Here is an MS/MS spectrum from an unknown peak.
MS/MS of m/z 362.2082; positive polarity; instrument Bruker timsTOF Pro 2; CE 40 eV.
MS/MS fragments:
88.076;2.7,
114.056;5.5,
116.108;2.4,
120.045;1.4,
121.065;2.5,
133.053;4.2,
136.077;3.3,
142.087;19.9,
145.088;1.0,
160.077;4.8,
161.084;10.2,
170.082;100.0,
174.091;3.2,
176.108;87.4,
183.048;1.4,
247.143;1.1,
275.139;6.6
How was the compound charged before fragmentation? [M+H]+. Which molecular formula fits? C19H27N3O4. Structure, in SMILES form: C1COCCN1C(=O)CCC(=O)NC1CCN(c2ccccc2OC)C1.
